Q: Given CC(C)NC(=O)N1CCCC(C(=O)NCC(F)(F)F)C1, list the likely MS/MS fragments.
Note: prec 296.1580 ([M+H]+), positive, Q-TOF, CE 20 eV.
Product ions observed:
peak_mz = 84.0808 112.0759 197.1287 209.0901 211.1060 237.0851 296.1585
Rel. Int. = 4 9 15 10 100 38 38
CCS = 162.7
